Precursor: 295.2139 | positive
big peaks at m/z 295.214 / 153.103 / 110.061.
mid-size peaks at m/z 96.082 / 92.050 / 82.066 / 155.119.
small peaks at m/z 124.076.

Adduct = [M+H]+
Neutral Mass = 294.2056
Formula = C15H26N4O2
Fragments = 153.103 C8H13N2O+; 110.061 C6H8NO+; 96.082 C6H10N+
Smiles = CN1CCN(C(=O)CCN2CCC3(CNC(=O)C3)C2)CC1
Instrument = Bruker timsTOF Pro 2
Collision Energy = 20/40/60 eV combined
Ccs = 177.0
